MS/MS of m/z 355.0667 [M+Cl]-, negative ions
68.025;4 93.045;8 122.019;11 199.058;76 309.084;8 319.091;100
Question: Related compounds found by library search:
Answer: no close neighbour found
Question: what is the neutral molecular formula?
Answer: C19H16N2OS
Question: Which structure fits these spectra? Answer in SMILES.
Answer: O=C(Nc1ccncc1)C(Sc1ccccc1)c1ccccc1
Question: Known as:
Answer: 2-phenyl-2-(phenylsulfanyl)-N-(pyridin-4-yl)acetamide
Question: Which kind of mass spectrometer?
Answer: Orbitrap ID-X
Question: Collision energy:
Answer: NCE 15/20/60 merged
